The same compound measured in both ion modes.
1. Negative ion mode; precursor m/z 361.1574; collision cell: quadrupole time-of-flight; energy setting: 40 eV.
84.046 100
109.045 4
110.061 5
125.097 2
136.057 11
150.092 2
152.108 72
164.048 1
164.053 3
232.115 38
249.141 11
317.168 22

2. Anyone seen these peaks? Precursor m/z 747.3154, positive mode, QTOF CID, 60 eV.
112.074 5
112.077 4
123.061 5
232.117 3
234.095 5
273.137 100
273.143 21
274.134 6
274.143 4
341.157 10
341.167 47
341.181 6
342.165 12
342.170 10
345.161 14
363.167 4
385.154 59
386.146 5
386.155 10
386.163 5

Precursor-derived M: 362.1647 from 361.1574 as [M-H]-, 362.1631 from 747.3154 as [2M+Na]+.
{"formula": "C19H23FN2O4", "fragments": "from the [2M+Na]+ precursor, 385.154 C19H23FN2NaO4+; 345.161 C19H22FN2O3+; 273.137 C14H19FN2NaO+; 123.061 C8H8F+; 112.077 C6H10NO+", "smiles": "Cc1ccc(CNC(=O)C2CCN(C(=O)C3(C(=O)O)CC3)CC2)cc1F", "name": "1-(4-{[(3-fluoro-4-methylphenyl)methyl]carbamoyl}piperidine-1-carbonyl)cyclopropane-1-carboxylic acid"}
